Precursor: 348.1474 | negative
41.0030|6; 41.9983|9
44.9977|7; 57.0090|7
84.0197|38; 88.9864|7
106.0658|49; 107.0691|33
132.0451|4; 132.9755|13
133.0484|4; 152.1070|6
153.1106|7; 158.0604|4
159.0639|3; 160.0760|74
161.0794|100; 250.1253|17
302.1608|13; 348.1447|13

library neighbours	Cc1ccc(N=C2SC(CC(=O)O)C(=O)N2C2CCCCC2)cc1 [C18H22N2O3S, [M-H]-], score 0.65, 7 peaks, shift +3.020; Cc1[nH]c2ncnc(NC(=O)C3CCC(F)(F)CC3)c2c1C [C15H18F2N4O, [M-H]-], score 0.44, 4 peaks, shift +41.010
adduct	[M+Cl]-
formula	C18H23N3O2
precursor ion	C18H23ClN3O2-
diagnostic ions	41.9983 = cyanate
groups	amide, tertiary amine, benzene ring, pyridine
smiles	Cc1cccc(CNC(=O)c2ccc(=O)n(CCN(C)C)c2)c1
name	1-[2-(DIMETHYLAMINO)ETHYL]-N-[(3-METHYLPHENYL)METHYL]-6-OXO-1,6-DIHYDROPYRIDINE-3-CARBOXAMIDE
instrument	Orbitrap ID-X, MSn scans merged into one pseudo-MS2
collision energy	stepped or merged NCE 15/20/40/60
